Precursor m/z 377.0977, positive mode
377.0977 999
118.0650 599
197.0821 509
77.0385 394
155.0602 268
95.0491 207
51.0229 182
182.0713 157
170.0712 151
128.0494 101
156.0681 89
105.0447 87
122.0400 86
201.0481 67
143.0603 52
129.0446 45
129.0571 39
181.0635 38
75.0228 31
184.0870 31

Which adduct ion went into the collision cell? [M+H]+. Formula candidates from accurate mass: C19H13FN6S (-0.6 ppm), C13H20F3O7P (+1.5 ppm), C18H14F6O2 (+1.7 ppm), C10H18F6N2O4S (+3.4 ppm); 79 CHNOPSFCl formulas within 5 ppm. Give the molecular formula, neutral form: C19H13FN6S. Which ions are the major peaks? 155.0602 C10H7N2+, 143.0603 C9H7N2+, 128.0494 C9H6N+, 77.0385 C6H5+, 75.0228 C6H3+. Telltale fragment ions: 77.0385 = phenyl. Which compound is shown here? 3-(3-fluorophenyl)-6-(5-methyl-1-phenyl-1H-pyrazol-4-yl)[1,2,4]triazolo[3,4-b][1,3,4]thiadiazole. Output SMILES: c1ccccc1-n1ncc(-c2nn3c(-c4cccc(F)c4)nnc3s2)c1C. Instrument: Orbitrap ID-X, MSn scans merged into one pseudo-MS2. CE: NCE 20/40/45/60 merged.
